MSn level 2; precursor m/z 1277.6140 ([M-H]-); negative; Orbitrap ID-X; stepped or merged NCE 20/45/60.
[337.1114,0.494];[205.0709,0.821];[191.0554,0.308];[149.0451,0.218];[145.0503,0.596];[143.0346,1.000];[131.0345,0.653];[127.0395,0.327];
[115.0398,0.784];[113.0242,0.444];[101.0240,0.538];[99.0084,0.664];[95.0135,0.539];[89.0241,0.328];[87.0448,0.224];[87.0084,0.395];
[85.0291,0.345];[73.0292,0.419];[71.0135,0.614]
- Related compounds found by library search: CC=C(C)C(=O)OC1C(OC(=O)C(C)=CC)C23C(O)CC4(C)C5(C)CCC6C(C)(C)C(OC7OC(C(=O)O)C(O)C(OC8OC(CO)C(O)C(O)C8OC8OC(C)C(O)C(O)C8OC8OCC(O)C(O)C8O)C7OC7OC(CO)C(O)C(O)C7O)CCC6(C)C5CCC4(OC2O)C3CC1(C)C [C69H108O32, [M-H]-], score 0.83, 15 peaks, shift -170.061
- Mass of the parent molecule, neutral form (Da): 1278.6245
- What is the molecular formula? C61H98O28
- What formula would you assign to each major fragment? 205.0709 C8H13O6-, 145.0503 C6H9O4-, 143.0346 C6H7O4-, 131.0345 C5H7O4-, 115.0398 C5H7O3-, 99.0084 C4H3O3-, 95.0135 C5H3O2-, 71.0135 C3H3O2-
- Are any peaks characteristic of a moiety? 113.0242 = hexuronic-acid or hexose ring fragment
- Which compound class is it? Terpene glycosides
- Anyone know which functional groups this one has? carboxylic acid, ester, alcohol, glycoside
- Molecular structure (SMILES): CC(=O)OC1CC2(C)C3(C)CCC4C(C)(C)C(OC5OC(C(=O)O)C(O)C(OC6OC(CO)C(O)C(O)C6OC6OC(C)C(O)C(O)C6OC6OCC(O)(CO)C6O)C5OC5OC(CO)C(O)C(O)C5O)CCC4(C)C3CCC23OCC12CCC(C)(C)CC23
